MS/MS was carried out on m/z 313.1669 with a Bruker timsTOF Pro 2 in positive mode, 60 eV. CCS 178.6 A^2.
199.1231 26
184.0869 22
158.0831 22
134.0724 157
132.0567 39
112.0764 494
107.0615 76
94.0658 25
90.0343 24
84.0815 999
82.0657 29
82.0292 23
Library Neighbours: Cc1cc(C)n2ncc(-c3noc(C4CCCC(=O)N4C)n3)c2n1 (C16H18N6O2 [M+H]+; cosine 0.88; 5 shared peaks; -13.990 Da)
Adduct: [M+H]+
Formula: C17H20N4O2
Fragments: 134.0724 C7H8N3+, 132.0567 C7H6N3+, 112.0764 C6H10NO+, 107.0615 C6H7N2+, 84.0815 C5H10N+
Smiles: O=C(Nc1ccc2[nH]ncc2c1)C1CCCN(C(=O)C2CC2)C1
